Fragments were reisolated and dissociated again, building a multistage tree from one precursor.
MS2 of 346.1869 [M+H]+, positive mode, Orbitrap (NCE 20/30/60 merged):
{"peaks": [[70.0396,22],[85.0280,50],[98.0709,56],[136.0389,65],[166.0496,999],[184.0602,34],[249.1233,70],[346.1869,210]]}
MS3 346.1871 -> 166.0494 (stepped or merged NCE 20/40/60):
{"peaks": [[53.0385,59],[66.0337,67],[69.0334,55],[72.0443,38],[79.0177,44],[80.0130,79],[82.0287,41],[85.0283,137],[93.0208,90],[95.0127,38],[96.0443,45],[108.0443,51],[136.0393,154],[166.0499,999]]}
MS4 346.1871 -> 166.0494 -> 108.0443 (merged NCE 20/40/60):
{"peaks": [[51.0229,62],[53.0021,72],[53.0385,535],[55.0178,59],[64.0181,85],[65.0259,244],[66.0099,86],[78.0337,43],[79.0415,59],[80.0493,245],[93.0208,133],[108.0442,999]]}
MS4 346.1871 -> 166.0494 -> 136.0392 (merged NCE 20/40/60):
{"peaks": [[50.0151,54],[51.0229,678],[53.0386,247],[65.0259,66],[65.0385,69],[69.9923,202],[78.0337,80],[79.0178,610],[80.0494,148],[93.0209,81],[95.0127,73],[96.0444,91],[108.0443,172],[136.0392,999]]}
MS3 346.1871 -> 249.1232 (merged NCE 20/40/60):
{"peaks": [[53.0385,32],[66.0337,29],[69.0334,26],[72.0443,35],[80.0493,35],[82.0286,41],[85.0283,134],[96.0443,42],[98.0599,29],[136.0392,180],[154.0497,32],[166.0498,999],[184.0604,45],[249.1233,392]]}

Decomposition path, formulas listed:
C17H24N5O3+ -(C9H16N4)-> C8H8NO3+ -(C2H2O2)-> C6H6NO+
C17H24N5O3+ -(C9H16N4)-> C8H8NO3+ -(CH2O)-> C7H6NO2+
C17H24N5O3+ -(C4H7N3)-> C13H17N2O3+
Formula: C17H23N5O3
Smiles: CCn1cnnc1C1CCCCN1C(=O)c1ccc(OC)nc1OC
Name: 3-[2-(4-ETHYL-4H-1,2,4-TRIAZOL-3-YL)PIPERIDINE-1-CARBONYL]-2,6-DIMETHOXYPYRIDINE
